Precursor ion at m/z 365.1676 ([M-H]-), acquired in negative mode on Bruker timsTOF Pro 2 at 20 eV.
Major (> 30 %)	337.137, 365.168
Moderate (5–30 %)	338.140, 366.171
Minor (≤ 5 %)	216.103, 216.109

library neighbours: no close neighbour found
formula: C22H23FN2O2
fragments: 337.137 C20H18FN2O2-
smiles: O=C(NC1(c2ccc(F)cc2)CCC1)c1cccc(CN2CCCC2=O)c1
